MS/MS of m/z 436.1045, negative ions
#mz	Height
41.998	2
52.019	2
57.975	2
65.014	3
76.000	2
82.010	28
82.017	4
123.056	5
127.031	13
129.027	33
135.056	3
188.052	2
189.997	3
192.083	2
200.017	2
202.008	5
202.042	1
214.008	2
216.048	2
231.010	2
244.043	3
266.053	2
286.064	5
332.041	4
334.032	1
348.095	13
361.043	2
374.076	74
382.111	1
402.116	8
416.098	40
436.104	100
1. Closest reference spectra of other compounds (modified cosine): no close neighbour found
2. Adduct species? [M-H]-
3. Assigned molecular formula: C19H18F3N5O2S
4. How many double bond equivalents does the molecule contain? 12
5. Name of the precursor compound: Elenbecestat
6. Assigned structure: c1nc(C(=O)Nc2ccc(F)c(C34COC(C)C3CSC(N)=N4)c2)cnc1C(F)F
7. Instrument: Orbitrap ID-X, MSn scans merged into one pseudo-MS2
8. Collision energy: stepped or merged NCE 20/30/40/60
